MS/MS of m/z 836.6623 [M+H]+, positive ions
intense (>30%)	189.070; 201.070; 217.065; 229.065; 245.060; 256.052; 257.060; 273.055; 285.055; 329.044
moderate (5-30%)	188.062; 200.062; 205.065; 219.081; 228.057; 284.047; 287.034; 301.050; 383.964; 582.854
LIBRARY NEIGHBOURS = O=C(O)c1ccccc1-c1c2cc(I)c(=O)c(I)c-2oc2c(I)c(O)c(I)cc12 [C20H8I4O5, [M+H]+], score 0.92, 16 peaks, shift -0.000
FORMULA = C20H8I4O5
CLASS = 1-benzopyrans
NAME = Erythrosin B
SMILES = O=C1OC2(c3ccccc31)c1cc(I)c(O)c(I)c1Oc1c2cc(I)c(O)c1I
INSTRUMENT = Orbitrap ID-X, MSn scans merged into one pseudo-MS2
COLLISION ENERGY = merged NCE 20/40/45/60
